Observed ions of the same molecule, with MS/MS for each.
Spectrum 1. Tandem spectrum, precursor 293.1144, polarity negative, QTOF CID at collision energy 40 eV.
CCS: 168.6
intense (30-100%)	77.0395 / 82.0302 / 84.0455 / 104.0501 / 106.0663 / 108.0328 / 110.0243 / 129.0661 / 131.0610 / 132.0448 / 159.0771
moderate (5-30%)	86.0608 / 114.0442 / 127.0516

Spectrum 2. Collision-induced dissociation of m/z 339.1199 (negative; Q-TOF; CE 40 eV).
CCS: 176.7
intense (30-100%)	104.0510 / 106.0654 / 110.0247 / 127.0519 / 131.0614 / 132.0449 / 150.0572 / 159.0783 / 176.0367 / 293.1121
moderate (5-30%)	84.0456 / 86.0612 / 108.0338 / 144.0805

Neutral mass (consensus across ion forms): 294.1217 from 293.1144 as [M-H]-; 294.1217 from 339.1199 as [M+HCOO]-
{"formula": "C14H18N2O5", "fragments": "from the [M-H]- precursor, 132.0448 C8H6NO-; 131.0610 C8H7N2-; 106.0663 C7H8N-; 84.0455 C4H6NO-; 82.0302 C4H4NO-", "smiles": "O=C(O)c1cccc(CNC(=O)NC2COCC2OC)c1", "name": "rac-3-[({[(3R,4S)-4-methoxyoxolan-3-yl]carbamoyl}amino)methyl]benzoic acid"}
